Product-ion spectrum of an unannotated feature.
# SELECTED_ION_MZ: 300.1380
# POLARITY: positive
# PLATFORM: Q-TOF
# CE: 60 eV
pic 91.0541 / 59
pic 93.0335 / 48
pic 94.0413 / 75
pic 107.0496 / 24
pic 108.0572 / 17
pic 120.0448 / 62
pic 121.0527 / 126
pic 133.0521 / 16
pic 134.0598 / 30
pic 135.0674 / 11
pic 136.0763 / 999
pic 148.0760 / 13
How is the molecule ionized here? [M+H]+. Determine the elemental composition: C13H21N3O3S. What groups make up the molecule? phenol, aniline nitrogen, sulfonamide, benzene ring, piperazine. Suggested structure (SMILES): CCN(C)S(=O)(=O)N1CCN(c2cccc(O)c2)CC1. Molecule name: N-ethyl-4-(3-hydroxyphenyl)-N-methylpiperazine-1-sulfonamide.
